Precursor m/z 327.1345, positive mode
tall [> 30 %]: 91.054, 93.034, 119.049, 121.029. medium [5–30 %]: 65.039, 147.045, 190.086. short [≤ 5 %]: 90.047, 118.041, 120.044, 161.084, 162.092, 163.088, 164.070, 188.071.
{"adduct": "[M+H]+", "formula": "C18H18N2O4", "diagnostic_ions": "91.054 = benzyl/tropylium", "groups": "amide, phenol, benzene ring", "smiles": "c1c(C(=O)NCCNC(=O)c2ccc(O)cc2)ccc2c1COC2", "instrument": "Bruker timsTOF Pro 2", "collision_energy": "60 eV", "ccs": "184.6"}
